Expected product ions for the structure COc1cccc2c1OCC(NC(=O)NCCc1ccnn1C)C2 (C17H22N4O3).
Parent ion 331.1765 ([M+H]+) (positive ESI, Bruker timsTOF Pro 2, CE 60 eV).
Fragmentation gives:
tall [30-100%]: 109.076
medium [5-30%]: 77.039 79.055 95.061 97.076 103.055 105.070 137.060
Collision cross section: 168.2
